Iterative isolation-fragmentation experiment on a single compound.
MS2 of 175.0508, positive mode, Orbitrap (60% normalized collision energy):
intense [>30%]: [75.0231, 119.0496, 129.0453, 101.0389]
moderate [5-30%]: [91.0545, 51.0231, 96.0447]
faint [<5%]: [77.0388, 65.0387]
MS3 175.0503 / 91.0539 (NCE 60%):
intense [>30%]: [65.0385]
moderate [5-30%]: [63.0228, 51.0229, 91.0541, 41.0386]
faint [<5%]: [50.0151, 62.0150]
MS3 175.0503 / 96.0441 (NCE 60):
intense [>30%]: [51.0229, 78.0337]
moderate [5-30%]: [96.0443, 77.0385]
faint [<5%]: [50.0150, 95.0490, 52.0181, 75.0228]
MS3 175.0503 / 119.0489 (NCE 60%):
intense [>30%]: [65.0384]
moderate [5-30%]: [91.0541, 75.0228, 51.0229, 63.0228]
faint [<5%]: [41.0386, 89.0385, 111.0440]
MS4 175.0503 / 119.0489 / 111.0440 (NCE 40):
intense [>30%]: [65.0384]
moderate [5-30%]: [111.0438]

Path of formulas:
C9H7N2O2+, minus CN2O gives C8H7O+
ADDUCT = [M+H]+
FORMULA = C9H6N2O2
NAME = cinnoline-3-carboxylic acid
SMILES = O=C(O)c1cc2ccccc2nn1
